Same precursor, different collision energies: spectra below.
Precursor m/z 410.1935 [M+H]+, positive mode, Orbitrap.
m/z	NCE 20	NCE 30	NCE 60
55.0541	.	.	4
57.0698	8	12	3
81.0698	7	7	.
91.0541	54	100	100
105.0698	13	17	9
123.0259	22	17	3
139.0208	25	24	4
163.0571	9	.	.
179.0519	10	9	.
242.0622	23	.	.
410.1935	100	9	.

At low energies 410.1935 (C20H32N3O2S2+) dominates the spectrum; 91.0541 (C7H7+) does so at high energies.
1. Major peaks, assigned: 179.0519 C10H11OS+; 139.0208 C7H7OS+; 123.0259 C7H7S+; 105.0698 C8H9+; 91.0541 C7H7+; 57.0698 C4H9+
2. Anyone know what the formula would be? C20H31N3O2S2
3. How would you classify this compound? Benzene and substituted derivatives / Benzenesulfonamides
4. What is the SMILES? CCCCCCCCCCCCc1ccc(S(=O)(=O)Nc2nncs2)cc1
